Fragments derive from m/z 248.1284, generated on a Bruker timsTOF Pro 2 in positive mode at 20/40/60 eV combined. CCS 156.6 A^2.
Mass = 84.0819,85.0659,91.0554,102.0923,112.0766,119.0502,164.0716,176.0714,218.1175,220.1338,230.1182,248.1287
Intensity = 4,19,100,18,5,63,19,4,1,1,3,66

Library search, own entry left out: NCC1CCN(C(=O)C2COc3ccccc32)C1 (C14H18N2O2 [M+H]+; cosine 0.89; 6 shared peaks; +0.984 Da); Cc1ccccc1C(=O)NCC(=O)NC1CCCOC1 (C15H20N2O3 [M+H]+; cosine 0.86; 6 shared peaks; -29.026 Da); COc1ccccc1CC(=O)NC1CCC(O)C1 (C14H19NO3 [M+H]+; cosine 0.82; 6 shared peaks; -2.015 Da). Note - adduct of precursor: [M+H]+. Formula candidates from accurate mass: C14H17NO3 (+1.1 ppm), C9H18ClN5O (+4.6 ppm), C9H17F4NO2 (+6.4 ppm), C7H14FN7O2 (+7.4 ppm); 9 CHNOPSFCl formulas within 10 ppm. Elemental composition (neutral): C14H17NO3. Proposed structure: O=C(NCC1CCCO1)C1Cc2ccccc2O1.
